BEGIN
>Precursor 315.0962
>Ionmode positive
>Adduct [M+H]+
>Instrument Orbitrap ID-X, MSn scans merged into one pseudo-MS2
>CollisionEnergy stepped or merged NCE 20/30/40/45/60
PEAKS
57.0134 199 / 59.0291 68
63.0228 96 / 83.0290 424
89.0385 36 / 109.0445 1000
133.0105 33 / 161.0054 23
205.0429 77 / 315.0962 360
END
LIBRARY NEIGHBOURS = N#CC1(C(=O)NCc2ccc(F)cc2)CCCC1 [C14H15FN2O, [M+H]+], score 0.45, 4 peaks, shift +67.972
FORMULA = C17H15FN2OS
FRAGMENTS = 205.0429 C10H9N2OS+, 109.0445 C7H6F+, 89.0385 C7H5+
DIAGNOSTIC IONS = 109.0445 = fluorobenzyl
RDBE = 11
SMILES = O=c1c2c3c(sc2ncn1Cc1ccc(F)cc1)CCCC3
